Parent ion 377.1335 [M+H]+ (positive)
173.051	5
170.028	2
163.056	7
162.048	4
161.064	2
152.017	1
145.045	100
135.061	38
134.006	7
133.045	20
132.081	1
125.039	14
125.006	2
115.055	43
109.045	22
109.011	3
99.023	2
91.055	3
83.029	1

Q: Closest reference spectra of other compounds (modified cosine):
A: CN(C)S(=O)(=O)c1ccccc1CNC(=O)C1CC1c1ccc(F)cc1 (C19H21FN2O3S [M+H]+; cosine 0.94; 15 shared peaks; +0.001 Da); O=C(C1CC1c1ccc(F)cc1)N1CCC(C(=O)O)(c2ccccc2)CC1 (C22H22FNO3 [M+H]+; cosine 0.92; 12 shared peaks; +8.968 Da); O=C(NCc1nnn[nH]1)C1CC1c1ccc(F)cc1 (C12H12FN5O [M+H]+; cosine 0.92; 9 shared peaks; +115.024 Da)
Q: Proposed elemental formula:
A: C19H21FN2O3S
Q: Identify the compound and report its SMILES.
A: c1cccc(CNC(=O)C2CC2c2ccccc2F)c1S(=O)(=O)N(C)C
Q: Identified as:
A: N-{[2-(dimethylsulfamoyl)phenyl]methyl}-2-(2-fluorophenyl)cyclopropane-1-carboxamide
Q: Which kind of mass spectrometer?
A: Bruker timsTOF Pro 2
Q: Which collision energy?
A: 60 eV
Q: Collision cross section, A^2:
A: 185.2
